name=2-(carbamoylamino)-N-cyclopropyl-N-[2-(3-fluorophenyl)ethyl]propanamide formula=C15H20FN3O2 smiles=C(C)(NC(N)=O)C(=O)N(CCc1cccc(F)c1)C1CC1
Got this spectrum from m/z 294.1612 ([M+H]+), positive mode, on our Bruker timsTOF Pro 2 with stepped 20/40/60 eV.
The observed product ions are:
77.039 9 C6H5+
87.055 4 C3H7N2O+
103.054 33 C8H7+
115.053 3
123.061 60 C8H8F+
180.119 100 C11H15FN+
251.156 28 C14H20FN2O+
277.133 12 C15H18FN2O2+
